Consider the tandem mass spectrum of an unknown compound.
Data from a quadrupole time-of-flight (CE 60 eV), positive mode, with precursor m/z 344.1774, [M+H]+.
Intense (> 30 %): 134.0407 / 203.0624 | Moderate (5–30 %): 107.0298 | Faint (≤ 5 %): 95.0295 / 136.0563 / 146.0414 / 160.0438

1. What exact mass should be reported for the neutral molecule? 343.1696
2. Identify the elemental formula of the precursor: C19H23FN3O2+
3. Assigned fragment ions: 203.0624 C11H8FN2O+; 160.0438 C9H5FN2+
4. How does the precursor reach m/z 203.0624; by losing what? C8H15NO
5. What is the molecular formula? C19H22FN3O2
6. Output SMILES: Cn1nc(C(=O)N2CCC3(CO)CCCC23)cc1-c1ccc(F)cc1
